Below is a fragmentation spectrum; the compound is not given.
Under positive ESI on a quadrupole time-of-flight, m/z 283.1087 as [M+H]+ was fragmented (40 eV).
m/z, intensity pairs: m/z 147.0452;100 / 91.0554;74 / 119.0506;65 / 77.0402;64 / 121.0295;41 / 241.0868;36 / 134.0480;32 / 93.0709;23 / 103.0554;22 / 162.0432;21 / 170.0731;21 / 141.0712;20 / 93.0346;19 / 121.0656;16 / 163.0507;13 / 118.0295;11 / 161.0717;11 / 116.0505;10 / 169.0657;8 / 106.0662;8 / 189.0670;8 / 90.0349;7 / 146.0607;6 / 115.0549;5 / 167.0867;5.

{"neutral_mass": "282.1004", "precursor_ion": "C16H15N2O3+", "fragments": "134.0480 C7H6N2O+; 119.0506 C8H7O+; 93.0709 C7H9+; 91.0554 C7H7+; 77.0402 C6H5+", "diagnostic_ions": "77.0402 = phenyl", "formula": "C16H14N2O3", "smiles": "c1ccc(OCCOc2cccc(-c3nnco3)c2)cc1"}
